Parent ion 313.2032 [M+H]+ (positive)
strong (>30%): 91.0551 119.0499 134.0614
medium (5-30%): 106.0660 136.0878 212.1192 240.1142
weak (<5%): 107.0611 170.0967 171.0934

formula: C18H24N4O
precursor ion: C18H25N4O+
fragments: 240.1142 C14H14N3O+; 212.1192 C13H14N3+; 136.0878 C7H10N3+; 134.0614 C8H8NO+; 119.0499 C8H7O+; 106.0660 C7H8N+; 91.0551 C7H7+
diagnostic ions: 91.0551 = benzyl/tropylium
smiles: CCC(C)NC(=O)c1cccc(CNc2ncc(C)c(C)n2)c1
instrument: Bruker timsTOF Pro 2
collision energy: 40 eV
ccs: 181.3
